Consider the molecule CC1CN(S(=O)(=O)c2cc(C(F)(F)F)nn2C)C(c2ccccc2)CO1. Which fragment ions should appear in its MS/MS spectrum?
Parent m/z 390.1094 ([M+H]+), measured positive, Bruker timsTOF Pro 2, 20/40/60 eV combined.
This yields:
81.046 ... 8;
103.055 ... 4;
123.006 ... 5;
130.034 ... 3;
131.042 ... 23;
149.033 ... 3;
150.041 ... 4;
151.049 ... 9;
164.045 ... 3;
165.028 ... 9;
177.064 ... 6;
212.995 ... 43;
215.010 ... 3;
250.046 ... 7;
270.053 ... 42;
390.109 ... 100
Collision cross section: 176.7
